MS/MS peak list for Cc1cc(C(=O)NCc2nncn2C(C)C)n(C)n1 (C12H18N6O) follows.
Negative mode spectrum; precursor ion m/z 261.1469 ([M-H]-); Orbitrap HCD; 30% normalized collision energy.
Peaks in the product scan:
Strong (30-100%)	138.0670	219.1001
Medium (5-30%)	41.9981	54.0344	68.0249	83.0610	95.0611	98.0356	123.0310	261.1476
Weak (0-5%)	95.0360
